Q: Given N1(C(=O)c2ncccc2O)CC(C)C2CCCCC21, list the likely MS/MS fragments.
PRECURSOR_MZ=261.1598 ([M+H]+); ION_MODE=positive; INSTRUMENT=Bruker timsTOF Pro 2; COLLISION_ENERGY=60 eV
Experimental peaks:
Peak,mass,int,assignment
1,66.0343,73,C4H4N+
2,67.0180,34,C4H3O+
3,67.0545,23,C5H7+
4,77.0390,29,C6H5+
5,79.0545,85,C6H7+
6,81.0706,114,C6H9+
7,94.0295,999,C5H4NO+
8,122.0245,59,C6H4NO2+
CCS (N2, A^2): 159.3
